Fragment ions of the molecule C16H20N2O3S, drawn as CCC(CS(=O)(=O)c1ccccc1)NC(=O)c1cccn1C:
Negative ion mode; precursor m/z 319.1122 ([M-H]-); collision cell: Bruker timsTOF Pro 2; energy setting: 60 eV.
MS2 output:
# BIG PEAKS, > 30 %
78.986, 63.961, 77.039, 141.001
# MID-SIZE PEAKS, 5–30 %
93.034, 93.041, 141.020, 93.046
# SMALL PEAKS, ≤ 5 %
91.055, 155.014
CCS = 170.2
